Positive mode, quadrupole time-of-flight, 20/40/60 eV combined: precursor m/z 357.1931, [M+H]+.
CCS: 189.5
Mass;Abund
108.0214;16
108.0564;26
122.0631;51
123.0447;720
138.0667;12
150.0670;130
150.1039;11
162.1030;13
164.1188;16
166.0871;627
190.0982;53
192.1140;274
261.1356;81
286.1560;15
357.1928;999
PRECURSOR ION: C19H25N4O3+
FRAGMENTS: 261.1356 C13H17N4O2+, 192.1140 C10H14N3O+, 166.0871 C9H12NO2+, 150.0670 C7H8N3O+, 123.0447 C7H7O2+
FORMULA: C19H24N4O3
RDBE: 10
SMILES: CCc1ccc(C(=O)N2CCOC(c3ccnc(N4CCCC4)n3)C2)o1
